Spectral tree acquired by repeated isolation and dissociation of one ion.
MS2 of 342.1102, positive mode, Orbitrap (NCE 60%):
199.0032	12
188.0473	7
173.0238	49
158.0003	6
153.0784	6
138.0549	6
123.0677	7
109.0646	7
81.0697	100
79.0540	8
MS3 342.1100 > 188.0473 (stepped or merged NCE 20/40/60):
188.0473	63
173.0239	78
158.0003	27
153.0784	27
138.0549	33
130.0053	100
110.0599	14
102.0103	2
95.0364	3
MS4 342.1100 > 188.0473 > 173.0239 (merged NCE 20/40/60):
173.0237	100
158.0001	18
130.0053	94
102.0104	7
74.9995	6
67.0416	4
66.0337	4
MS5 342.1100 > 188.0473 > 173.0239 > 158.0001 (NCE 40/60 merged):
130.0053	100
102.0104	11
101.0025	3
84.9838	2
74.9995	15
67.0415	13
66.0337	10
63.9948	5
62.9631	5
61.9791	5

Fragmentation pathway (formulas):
C16H21ClNO5+ -(C8H10O3)-> C8H11ClNO2+ -(CH3)-> C7H8ClNO2+ -(CH3)-> C6H5ClNO2+
{"adduct": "[M+H]+", "formula": "C16H20ClNO5", "smiles": "COc1cc(NC(=O)C2CCCCC2C(=O)O)c(OC)cc1Cl"}
